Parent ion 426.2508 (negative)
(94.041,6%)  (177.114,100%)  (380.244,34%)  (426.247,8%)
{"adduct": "[M+HCOO]-", "neutral_mass": "381.2529", "candidate_formulas": "C18H36FNO6 (-0.2 ppm), C22H31N5O (-0.7 ppm), C20H36N3O2P (-5.0 ppm), C19H35N5OS (-9.5 ppm), C19H41ClNO2P (-9.8 ppm); 25 CHNOPSFCl formulas within 10 ppm", "formula": "C22H31N5O", "neutral_losses": "CH2O2 (formic acid from the adduct) to 380.244", "smiles": "CCCC(CCc1ccccc1)NC(=O)N1CCC(Nc2cccnn2)CC1", "name": "N-(1-phenylhexan-3-yl)-4-[(pyridazin-3-yl)amino]piperidine-1-carboxamide", "instrument": "Bruker timsTOF Pro 2", "collision_energy": "stepped 20/40/60 eV", "ccs": "210.1"}
